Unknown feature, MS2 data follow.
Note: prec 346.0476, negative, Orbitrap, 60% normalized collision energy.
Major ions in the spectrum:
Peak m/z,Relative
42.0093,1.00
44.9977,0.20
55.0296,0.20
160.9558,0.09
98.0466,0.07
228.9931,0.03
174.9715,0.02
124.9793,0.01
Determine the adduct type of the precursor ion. [M+HCOO]-. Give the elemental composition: C11H13Cl2N5O. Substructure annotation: benzene ring; aryl chloride. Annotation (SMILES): CCOc1c(Cl)cc(Cl)cc1CNc1nnnn1C.
